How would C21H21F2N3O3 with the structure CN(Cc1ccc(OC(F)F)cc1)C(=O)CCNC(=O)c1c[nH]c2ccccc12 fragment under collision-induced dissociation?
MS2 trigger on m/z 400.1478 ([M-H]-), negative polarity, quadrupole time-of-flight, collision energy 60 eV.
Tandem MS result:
        mz  INTENSITY
---------------------
  159.0566        202
  141.0460        206
  116.0509       1000
